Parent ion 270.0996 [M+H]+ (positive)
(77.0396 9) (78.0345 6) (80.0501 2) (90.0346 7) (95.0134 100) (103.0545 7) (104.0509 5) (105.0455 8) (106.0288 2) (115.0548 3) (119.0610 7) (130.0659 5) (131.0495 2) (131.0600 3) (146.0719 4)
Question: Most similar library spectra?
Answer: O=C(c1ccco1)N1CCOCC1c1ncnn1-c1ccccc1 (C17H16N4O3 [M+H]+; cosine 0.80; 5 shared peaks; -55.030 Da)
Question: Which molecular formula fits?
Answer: C13H11N5O2
Question: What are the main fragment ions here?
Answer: 104.0509 C7H6N+, 95.0134 C5H3O2+, 90.0346 C6H4N+, 77.0396 C6H5+
Question: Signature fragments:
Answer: 77.0396 = phenyl
Question: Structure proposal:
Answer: Cc1nnnn1-c1cccc(NC(=O)c2ccco2)c1
Question: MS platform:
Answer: Bruker timsTOF Pro 2
Question: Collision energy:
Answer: 60 eV
Question: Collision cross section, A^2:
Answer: 165.5
